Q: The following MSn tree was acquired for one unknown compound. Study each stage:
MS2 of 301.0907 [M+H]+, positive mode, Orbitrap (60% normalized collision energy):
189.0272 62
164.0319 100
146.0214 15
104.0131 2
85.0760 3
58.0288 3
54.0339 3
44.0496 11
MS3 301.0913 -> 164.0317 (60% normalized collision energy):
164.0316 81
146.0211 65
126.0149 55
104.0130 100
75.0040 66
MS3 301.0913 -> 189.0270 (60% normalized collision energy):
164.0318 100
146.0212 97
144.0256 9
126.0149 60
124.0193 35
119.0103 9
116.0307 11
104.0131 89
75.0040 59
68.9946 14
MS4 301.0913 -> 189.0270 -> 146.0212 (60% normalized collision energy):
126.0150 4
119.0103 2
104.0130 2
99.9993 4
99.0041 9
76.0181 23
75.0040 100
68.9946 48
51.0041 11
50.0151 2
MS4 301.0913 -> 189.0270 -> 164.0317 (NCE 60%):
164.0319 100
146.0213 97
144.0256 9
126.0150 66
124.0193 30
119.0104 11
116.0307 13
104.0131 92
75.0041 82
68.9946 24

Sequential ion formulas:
C12H12F3N4O2+ -(C5H8N2O)-> C7H4F3N2O+ -(CHNO)-> C6H3F3N+
1. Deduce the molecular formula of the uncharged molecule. C12H11F3N4O2
2. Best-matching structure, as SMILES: CN(CCC#N)C(=O)C(=O)Nc1cc(C(F)(F)F)ccn1
